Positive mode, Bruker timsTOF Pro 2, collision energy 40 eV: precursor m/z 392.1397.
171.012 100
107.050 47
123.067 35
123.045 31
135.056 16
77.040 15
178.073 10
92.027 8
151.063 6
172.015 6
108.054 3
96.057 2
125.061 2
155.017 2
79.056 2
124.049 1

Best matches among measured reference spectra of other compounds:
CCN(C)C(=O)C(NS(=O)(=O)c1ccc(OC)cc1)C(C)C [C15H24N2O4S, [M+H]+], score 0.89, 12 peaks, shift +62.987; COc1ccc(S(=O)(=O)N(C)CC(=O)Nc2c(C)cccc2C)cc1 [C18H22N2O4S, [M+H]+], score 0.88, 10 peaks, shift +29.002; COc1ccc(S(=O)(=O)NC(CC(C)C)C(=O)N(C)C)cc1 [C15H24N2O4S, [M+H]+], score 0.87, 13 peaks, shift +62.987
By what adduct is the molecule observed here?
[M+H]+
Monoisotopic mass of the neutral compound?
391.1314
Formulas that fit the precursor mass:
C17H21N5O4S (+2.6 ppm), C12H27FN3O6PS (-4.6 ppm), C20H23ClFN3S (+10.0 ppm); 125 CHNOPSFCl formulas within 10 ppm
MolecularFormula:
C17H21N5O4S
For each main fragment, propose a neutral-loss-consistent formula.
178.073 C7H8N5O+, 171.012 C7H7O3S+, 123.067 C5H7N4+, 107.050 C7H7O+, 77.040 C6H5+
Indicative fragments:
77.040 = phenyl
double_bond_equivalents:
10
What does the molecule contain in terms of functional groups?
methoxy; sulfonamide; benzene ring; pyrazole
Putative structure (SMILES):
Cn1ccc(-c2noc(C(NS(=O)(=O)c3ccc(OC)cc3)C(C)C)n2)n1
